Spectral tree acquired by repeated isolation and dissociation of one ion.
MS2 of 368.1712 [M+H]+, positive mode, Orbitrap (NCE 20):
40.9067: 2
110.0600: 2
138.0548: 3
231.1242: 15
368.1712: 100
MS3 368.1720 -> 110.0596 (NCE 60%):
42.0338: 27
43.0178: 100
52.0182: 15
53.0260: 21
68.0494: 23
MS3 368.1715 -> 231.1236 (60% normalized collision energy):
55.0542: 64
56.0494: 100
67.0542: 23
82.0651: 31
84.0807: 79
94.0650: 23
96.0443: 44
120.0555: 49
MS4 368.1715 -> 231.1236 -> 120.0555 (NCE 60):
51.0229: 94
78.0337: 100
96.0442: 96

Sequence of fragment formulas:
C19H22N5O3+ -(C13H14N4O2)-> C6H8NO+
C19H22N5O3+ -(C7H7NO2)-> C12H15N4O+ -(C6H9NO)-> C6H6N3+
1. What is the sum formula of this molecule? C19H21N5O3
2. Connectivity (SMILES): Cc1noc(C)c1CC(=O)N1CCC(c2nc(-c3ccccn3)no2)CC1
